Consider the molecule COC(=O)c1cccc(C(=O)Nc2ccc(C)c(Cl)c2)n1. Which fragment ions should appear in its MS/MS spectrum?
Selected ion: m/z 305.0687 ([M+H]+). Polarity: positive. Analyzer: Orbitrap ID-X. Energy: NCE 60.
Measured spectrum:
65.038/20,89.038/11,92.049/35,121.039/8,125.015/37,140.034/100,219.032/48,287.058/10
